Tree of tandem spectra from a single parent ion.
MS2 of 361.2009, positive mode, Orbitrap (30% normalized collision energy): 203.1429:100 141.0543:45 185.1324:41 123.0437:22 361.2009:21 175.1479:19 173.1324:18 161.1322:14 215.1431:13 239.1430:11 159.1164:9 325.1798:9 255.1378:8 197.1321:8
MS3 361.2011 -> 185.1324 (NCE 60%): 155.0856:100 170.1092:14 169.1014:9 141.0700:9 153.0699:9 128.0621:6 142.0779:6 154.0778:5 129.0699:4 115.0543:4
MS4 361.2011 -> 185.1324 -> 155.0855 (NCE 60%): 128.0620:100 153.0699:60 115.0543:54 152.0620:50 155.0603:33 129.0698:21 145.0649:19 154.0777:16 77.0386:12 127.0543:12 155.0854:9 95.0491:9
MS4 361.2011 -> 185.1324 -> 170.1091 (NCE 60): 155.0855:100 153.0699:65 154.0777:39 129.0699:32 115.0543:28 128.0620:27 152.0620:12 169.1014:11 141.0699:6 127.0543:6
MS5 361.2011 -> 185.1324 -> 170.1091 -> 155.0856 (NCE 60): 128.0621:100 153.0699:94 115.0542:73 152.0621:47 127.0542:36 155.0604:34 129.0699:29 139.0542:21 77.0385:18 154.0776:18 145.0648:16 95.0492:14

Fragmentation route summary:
C21H29O5+ -(C7H12O5)-> C14H17+ -(C2H6)-> C12H11+
C21H29O5+ -(C7H12O5)-> C14H17+ -(CH3)-> C13H14+ -(CH3)-> C12H11+
ADDUCT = [M+H]+
FORMULA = C21H28O5
CLASS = Organoheterocyclic compounds / Naphthopyrans
SMILES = CC1CC(=O)C2=C(O1)OC1(C)CCC3C(C)(C)C4OC4C(=O)C3(C)C1C2
